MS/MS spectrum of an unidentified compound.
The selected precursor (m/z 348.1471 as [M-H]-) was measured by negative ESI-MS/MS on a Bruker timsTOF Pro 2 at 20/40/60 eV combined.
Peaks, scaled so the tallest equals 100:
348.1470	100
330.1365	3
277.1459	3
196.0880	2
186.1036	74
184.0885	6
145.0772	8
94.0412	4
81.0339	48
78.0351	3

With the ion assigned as [M-H]-, the free molecule has mass 348.1471 + 1.0073 = 349.1544.
Within 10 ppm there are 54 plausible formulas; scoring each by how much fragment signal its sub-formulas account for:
C10H21FN9O2P +1.1 ppm, 68%
C19H19N5O2 +1.4 ppm, 68%
C16H20FN5O3 -1.8 ppm, 66%
C17H24N3O3P -3.3 ppm, 64%
C14H20ClN9 +3.9 ppm, 64%
Parsimony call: C19H19N5O2 (+1.4 ppm, RDBE 13) beats C10H21FN9O2P, which covers the fragments equally but needs more heteroatom kinds.
Explaining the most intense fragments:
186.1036 C11H12N3-, loss of C8H6N2O2
184.0885 C11H10N3-, loss of C8H8N2O2
94.0412 C4H4N3-, loss of C15H14N2O2
It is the C19H19N5O2 compound drawn as Cc1cccc(Cn2nccc2NC(=O)C(=O)NCc2cccnc2)c1.
